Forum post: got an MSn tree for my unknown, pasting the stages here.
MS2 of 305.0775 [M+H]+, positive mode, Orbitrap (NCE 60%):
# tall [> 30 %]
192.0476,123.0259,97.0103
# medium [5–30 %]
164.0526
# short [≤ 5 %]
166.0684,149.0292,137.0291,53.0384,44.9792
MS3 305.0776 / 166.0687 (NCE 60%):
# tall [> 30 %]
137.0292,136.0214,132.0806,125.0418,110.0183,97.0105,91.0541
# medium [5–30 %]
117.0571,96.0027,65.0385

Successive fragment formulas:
C15H17N2OS2+, minus C6H5NOS gives C9H12NS+
What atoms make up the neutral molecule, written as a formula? C15H16N2OS2
Any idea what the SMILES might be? CCc1cc2c(cc(C(=O)NCc3cccs3)n2C)s1
Name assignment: 2-ETHYL-4-METHYL-N-[(THIOPHEN-2-YL)METHYL]-4H-THIENO[3,2-B]PYRROLE-5-CARBOXAMIDE
